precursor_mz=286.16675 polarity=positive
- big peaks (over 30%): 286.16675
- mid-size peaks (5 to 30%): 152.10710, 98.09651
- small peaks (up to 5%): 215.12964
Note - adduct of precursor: [M+H]+
Uncharged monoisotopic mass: 285.1590
Predicted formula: C15H19N5O
What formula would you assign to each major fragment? 152.10710 C9H14NO+; 98.09651 C6H12N+
What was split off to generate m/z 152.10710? C6H6N4
What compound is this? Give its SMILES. C=CC(=O)N1CC(Nc2ncnc3[nH]ccc23)CCC1C
Which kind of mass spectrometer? Orbitrap ID-X
Collision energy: NCE 20%
